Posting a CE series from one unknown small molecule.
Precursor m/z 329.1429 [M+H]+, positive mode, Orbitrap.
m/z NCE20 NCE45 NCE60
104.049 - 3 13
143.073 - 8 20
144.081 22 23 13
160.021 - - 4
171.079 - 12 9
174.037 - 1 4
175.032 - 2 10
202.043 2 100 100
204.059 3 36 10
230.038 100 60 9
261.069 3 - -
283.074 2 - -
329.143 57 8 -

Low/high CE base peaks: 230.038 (C11H8N3OS+) / 202.043 (C10H8N3S+).
{"fragments": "230.038 C11H8N3OS+, 204.059 C10H10N3S+, 202.043 C10H8N3S+", "formula": "C17H20N4OS", "smiles": "O=C(CSc1ccc(-c2ccncc2)nn1)NC1CCCCC1"}
